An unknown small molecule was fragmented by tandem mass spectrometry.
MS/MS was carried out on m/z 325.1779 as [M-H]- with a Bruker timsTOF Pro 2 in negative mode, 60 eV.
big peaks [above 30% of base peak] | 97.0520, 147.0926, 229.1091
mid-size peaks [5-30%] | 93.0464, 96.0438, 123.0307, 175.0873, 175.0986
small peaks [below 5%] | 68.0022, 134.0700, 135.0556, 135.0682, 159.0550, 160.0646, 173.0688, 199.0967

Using [M-H]-, the arithmetic 325.1779 + 1.0073 gives 326.1852 Da for M.
My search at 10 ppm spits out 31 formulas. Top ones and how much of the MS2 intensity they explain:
C13H27FN2O6 -0.4 ppm, 75%
C17H22N6O -1.0 ppm, 99%
C9H24ClFN10 -1.9 ppm, 73%
C12H22F4N6 +3.0 ppm, 80%
C16H26N2O5 +3.1 ppm, 96%
In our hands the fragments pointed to C17H22N6O: -1.0 ppm, RDBE 10.
Given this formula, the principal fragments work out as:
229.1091 C12H13N4O-, loss of C5H8N2
175.0873 C10H11N2O-, loss of C7H10N4
147.0926 C9H11N2-, loss of C8H10N4O
123.0307 C4H3N4O-, loss of C13H18N2
97.0520 C3H5N4-, loss of C14H16N2O
96.0438 C5H6NO-, loss of C12H15N5
93.0464 C5H5N2-, loss of C12H16N4O
Substructure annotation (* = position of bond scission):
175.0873 *C(=O)C1CN(c2ccccn2)CC1*
123.0307 *C(=O)Nc1nnc(C)n1*
97.0520 *Nc1nnc(C)n1*
93.0464 *N(*)c1ccccn1
Our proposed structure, Cc1nnc(NC(=O)C2CN(c3ccccn3)CC2C)n1C1CC1, matches the formula C17H22N6O.
